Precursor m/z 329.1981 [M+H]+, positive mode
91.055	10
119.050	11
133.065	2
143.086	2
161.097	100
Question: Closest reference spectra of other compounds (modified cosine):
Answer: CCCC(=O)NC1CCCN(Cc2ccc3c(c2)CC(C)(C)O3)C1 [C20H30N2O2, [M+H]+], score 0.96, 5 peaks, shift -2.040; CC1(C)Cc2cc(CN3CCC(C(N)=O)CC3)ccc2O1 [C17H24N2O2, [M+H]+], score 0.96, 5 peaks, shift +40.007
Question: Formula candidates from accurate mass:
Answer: C16H29N2O3P (-2.3 ppm), C9H26FN8O2P (+2.4 ppm), C18H24N4O2 (+2.7 ppm), C15H25F5N2 (-9.0 ppm), C12H29ClN4O4 (+9.4 ppm); 29 CHNOPSFCl formulas within 10 ppm
Question: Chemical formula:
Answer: C18H24N4O2
Question: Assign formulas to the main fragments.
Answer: 161.097 C11H13O+; 119.050 C8H7O+; 91.055 C7H7+
Question: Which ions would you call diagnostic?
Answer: 91.055 = benzyl/tropylium
Question: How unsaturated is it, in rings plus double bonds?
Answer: 9
Question: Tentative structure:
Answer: CC1(C)Cc2cc(CN3CCC(O)(Cn4ccnn4)C3)ccc2O1
Question: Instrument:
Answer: Bruker timsTOF Pro 2
Question: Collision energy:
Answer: 20/40/60 eV combined
Question: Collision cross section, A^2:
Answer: 183.0
